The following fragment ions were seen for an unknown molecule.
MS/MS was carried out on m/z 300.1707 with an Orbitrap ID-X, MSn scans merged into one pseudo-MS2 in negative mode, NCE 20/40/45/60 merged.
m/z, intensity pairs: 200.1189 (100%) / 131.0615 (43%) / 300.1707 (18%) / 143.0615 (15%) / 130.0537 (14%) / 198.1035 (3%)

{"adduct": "[M-H]-", "formula": "C17H23N3O2", "groups": "carbamate; benzene ring; piperidine; imidazole", "smiles": "C1CCC(c2nc3ccccc3[nH]2)CN1C(=O)OC(C)(C)C"}
